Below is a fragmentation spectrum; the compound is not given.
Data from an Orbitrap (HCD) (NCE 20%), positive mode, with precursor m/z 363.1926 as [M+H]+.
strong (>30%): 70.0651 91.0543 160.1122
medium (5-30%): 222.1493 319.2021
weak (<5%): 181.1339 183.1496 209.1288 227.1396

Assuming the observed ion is [M+H]+, M is 363.1926 - 1.0073 = 362.1853 Da.
Filtering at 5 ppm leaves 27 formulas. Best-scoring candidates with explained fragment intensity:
C12H26N8O3S +1.3 ppm, 87%
C19H26N2O5 +3.2 ppm, 100%
C17H23FN6O2 -3.7 ppm, 89%
C17H28F2N2O2S +3.8 ppm, 100%
Candidate C19H26N2O5 preferred (+3.2 ppm, RDBE 8); candidates such as C17H28F2N2O2S achieve the same coverage only with more heteroatom kinds.
Consistent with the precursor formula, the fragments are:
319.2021 C18H27N2O3+, loss of carbon dioxide (CO2)
227.1396 C11H19N2O3+, loss of C8H8O2
209.1288 C11H17N2O2+, loss of C8H10O3
183.1496 C10H19N2O+, loss of C9H8O4
160.1122 C11H14N+, loss of C8H13NO5
91.0543 C7H7+, loss of C12H20N2O5; benzyl/tropylium
70.0651 C4H8N+, loss of C15H19NO5; pyrrolinium (proline/pyrrolidine immonium)
Compound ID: Prolylleucine; molecular formula C19H26N2O5; SMILES CC(C)CC(NC(=O)C1CCCN1C(=O)OCc1ccccc1)C(=O)O
